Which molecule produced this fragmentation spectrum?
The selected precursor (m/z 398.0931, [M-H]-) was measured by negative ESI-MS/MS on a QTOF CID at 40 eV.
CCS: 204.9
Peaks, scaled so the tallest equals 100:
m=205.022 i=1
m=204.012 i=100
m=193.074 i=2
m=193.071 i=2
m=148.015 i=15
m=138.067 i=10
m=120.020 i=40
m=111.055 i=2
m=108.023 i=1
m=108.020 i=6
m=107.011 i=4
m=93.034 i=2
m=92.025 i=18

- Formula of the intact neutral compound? C18H17N5O4S
- Structure, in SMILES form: CN(C)C(=O)Cn1cc(NC(=O)c2cnc(-c3ccc4c(c3)OCO4)s2)cn1
